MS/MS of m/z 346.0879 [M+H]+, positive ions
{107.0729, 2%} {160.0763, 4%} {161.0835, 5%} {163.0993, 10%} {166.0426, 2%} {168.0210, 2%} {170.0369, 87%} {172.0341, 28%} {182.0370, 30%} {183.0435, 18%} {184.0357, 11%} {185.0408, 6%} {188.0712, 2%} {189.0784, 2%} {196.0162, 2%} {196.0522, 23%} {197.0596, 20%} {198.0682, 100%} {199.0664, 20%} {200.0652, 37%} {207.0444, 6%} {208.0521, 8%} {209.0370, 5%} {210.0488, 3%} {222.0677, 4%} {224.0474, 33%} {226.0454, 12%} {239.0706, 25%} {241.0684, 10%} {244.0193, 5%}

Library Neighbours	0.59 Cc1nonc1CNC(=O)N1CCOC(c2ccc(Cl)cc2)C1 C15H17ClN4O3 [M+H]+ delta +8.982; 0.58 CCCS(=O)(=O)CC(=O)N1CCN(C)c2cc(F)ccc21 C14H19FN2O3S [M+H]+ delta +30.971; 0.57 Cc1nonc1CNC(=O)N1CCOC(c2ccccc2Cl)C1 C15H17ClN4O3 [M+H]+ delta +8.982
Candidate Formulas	C14H12FN7OS (-0.5 ppm), C14H18ClFN3O2P (-0.9 ppm), C15H20ClNO4S (+1.4 ppm), C11H19ClF2N3O3P (-4.2 ppm), C16H15N3O4S (+6.7 ppm); 91 CHNOPSFCl formulas within 10 ppm
Formula	C15H20ClNO4S
Fragments	224.0474 C11H11ClNO2+; 198.0682 C10H13ClNO+; 170.0369 C8H9ClNO+
Smiles	COc1ccc(Cl)c2c1N(C(=O)CS(=O)(=O)C(C)C)CCC2
Instrument	Bruker timsTOF Pro 2
Collision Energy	40 eV
Ccs	173.0
